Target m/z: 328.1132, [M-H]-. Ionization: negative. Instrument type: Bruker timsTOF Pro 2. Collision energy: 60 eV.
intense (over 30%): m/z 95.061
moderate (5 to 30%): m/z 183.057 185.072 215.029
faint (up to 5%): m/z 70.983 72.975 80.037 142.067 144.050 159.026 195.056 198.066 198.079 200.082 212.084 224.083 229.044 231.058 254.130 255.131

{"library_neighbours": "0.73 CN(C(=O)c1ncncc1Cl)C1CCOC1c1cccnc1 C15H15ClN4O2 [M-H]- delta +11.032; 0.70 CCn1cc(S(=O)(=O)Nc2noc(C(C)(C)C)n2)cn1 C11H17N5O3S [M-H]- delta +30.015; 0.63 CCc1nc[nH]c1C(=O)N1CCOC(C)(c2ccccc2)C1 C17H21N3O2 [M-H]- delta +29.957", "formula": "C17H19N3O2S", "fragments": "215.029 C11H7N2OS-, 185.072 C11H9N2O-, 183.057 C11H7N2O-", "groups": "amide, thioether, benzene ring, pyrimidine", "smiles": "Cc1c(-c2ccccc2)[nH]c(SCC(=O)NCC2CC2)nc1=O"}
